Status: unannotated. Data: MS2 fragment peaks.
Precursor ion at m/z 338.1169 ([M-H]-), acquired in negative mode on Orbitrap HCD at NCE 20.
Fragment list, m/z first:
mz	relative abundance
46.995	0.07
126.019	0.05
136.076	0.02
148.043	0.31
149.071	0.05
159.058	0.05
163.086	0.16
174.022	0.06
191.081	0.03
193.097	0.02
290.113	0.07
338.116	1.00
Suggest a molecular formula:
C15H21N3O4S
SMILES:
CSCCC(NC(=O)Cn1nc2c(cc1=O)CCCC2)C(=O)O
